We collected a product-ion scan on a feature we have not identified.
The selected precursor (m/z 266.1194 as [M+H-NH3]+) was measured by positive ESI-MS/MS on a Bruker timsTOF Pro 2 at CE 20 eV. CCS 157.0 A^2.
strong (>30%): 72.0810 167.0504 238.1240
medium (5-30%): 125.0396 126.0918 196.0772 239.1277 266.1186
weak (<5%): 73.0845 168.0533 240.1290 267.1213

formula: C14H19FN2O3
name: 3-[3-(2-fluorophenoxy)propanamido]-2,2-dimethylpropanamide
smiles: CC(C)(CNC(=O)CCOc1ccccc1F)C(N)=O
